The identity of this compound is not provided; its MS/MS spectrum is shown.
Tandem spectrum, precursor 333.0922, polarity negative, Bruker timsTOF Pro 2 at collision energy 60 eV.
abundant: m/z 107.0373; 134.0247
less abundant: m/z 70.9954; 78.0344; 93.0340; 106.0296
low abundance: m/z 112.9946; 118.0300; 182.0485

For [M-H]- the neutral molecule weighs 333.0922 + 1.0073 = 334.0995.
Even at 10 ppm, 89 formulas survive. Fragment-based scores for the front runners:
C15H16FN4O2P 0.0 ppm, 100%
C11H13F3N6O3 -1.9 ppm, 100%
C16H18N2O4S +2.2 ppm, 100%
Both C16H18N2O4S and C11H13F3N6O3 account for the product ions equally. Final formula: C16H18N2O4S (+2.2 ppm, RDBE 9).
Product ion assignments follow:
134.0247 C7H4NO2-, loss of C9H13NO2S
107.0373 C6H5NO-, loss of C10H12NO3S
106.0296 C6H4NO-, loss of C10H13NO3S
93.0340 C6H5O-, loss of C10H12N2O3S
78.0344 C5H4N-, loss of C11H13NO4S
Structure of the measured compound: 5-[2-(2-tert-butyl-1,3-thiazol-4-yl)acetamido]-2-hydroxybenzoic acid, C16H18N2O4S, c1cc(NC(=O)Cc2csc(C(C)(C)C)n2)cc(C(=O)O)c1O.
